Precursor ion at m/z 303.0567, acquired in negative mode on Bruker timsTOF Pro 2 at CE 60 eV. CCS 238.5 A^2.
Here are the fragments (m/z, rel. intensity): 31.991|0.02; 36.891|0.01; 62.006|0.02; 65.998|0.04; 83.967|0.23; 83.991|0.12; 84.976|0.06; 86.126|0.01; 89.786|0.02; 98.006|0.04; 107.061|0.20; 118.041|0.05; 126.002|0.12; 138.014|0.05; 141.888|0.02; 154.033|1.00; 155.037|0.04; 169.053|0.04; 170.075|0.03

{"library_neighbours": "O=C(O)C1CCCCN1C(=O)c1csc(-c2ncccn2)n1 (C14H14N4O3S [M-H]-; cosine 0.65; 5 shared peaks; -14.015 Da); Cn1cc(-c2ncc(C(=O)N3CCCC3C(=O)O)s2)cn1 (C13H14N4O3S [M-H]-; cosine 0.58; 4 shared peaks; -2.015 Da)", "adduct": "[M-H]-", "neutral_mass": "304.0630", "candidate_formulas": "C18H9FN2O2 (-2.7 ppm), C13H12N4O3S (+3.2 ppm), C10H16ClF3N2OS (+5.2 ppm); 67 CHNOPSFCl formulas within 10 ppm", "formula": "C13H12N4O3S", "precursor_ion": "C13H11N4O3S-", "smiles": "O=C(O)C1CCCN1C(=O)c1csc(-c2cnccn2)n1"}
